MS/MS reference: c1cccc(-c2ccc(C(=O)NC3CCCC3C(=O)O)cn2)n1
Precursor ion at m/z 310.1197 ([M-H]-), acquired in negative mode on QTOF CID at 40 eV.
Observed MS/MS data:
mz,intensity
155.0615,100
198.0662,41
310.1203,7
198.0787,6
266.1265,3
199.0750,2
183.0087,2
Collision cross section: 181.2
